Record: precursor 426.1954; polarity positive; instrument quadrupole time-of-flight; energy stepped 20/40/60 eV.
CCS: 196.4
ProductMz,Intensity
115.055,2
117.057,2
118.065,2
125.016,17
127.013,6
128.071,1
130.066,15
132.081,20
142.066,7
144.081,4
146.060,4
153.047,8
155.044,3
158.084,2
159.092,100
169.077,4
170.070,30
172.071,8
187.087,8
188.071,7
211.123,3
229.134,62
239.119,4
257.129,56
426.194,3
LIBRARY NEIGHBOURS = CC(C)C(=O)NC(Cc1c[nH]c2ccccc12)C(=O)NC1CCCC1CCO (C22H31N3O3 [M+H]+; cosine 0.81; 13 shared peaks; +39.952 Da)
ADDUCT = [M+H]+
CANDIDATE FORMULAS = C24H28ClN3O2 (+2.6 ppm), C25H31NOS2 (+8.0 ppm), C11H26F3N7O7 (+8.3 ppm), C19H31N5O2S2 (-8.9 ppm), C15H28FN5O8 (-9.6 ppm); 121 CHNOPSFCl formulas within 10 ppm
FORMULA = C24H28ClN3O2
FRAGMENTS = 257.129 C15H17N2O2+; 229.134 C14H17N2O+; 159.092 C10H11N2+
DIAGNOSTIC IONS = 159.092 = tryptophan immonium; 130.066 = indolylmethyl (quinolinium); 125.016 = chlorobenzyl
SMILES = c1ccc(Cl)cc1CC(C)NC(=O)C(Cc1c[nH]c2ccccc12)NC(=O)C(C)C
